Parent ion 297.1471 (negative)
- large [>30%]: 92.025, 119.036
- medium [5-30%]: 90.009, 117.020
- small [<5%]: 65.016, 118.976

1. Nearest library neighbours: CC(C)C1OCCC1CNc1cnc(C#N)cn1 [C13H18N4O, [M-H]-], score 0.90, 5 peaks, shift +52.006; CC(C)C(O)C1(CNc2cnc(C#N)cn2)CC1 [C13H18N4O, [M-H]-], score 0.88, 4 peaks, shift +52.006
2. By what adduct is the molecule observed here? [M-H]-
3. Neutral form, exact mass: 298.1542
4. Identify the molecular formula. C15H18N6O
5. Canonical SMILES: CCn1cc(C2OCCC2CNc2cnc(C#N)cn2)cn1
6. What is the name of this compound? rac-5-({[(2R,3S)-2-(1-ethyl-1H-pyrazol-4-yl)oxolan-3-yl]methyl}amino)pyrazine-2-carbonitrile
7. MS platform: Bruker timsTOF Pro 2
8. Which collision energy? 60 eV
9. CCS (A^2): 182.4
